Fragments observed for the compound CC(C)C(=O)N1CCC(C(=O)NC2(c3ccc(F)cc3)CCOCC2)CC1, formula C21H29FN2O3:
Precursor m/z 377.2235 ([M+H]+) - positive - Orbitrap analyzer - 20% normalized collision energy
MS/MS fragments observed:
109.0448:0.03 (C7H6F+)
112.0757:0.06 (C6H10NO+)
129.1022:0.07 (C6H13N2O+)
161.0762:0.03 (C11H10F+)
179.0868:0.53 (C11H12FO+)
182.1178:0.02 (C10H16NO2+)
199.1441:1.00 (C10H19N2O2+)
